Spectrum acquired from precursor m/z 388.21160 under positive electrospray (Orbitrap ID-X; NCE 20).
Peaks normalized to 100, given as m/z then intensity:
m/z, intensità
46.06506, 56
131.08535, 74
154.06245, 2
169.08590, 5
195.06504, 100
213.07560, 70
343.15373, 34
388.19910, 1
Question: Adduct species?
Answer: [M+H]+
Question: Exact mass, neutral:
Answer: 387.2046
Question: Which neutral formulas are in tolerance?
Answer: C22H29NO5 (-0.6 ppm), C15H26F5N5O (-3.7 ppm), C12H31Cl2N9O (+3.8 ppm), C15H27ClFN9 (-4.8 ppm); 27 CHNOPSFCl formulas within 5 ppm
Question: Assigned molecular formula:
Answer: C22H29NO5
Question: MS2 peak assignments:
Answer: 343.15373 C20H23O5+; 213.07560 C10H13O5+; 195.06504 C10H11O4+; 131.08535 C10H11+; 46.06506 C2H8N+
Question: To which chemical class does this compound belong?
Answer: Benzene and substituted derivatives / Benzoic acids and derivatives
Question: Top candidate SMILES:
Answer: CCC(COC(=O)c1cc(OC)c(OC)c(OC)c1)(c1ccccc1)N(C)C
